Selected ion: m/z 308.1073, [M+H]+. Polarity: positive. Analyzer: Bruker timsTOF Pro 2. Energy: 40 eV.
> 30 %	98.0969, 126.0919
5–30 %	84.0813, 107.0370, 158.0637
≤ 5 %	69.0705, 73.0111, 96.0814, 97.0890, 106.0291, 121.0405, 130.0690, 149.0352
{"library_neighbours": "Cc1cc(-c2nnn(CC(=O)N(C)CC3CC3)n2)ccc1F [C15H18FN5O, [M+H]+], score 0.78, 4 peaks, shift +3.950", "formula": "C14H17N3O3S", "precursor_ion": "C14H18N3O3S+", "fragments": "126.0919 C7H12NO+; 98.0969 C6H12N+; 84.0813 C5H10N+", "smiles": "Cc1occc1-c1nnc(SCC2CCCN(C)C2=O)o1"}
